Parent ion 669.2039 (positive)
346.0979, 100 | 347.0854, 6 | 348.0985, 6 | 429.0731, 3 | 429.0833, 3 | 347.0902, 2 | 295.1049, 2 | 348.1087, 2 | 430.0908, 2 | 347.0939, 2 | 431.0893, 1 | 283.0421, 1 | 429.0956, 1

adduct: [2M+Na]+
formula: C15H15F2N3O3
precursor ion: C30H30F4N6NaO6+
rdbe: 9
instrument: Bruker timsTOF Pro 2
collision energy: 20 eV
ccs: 222.3
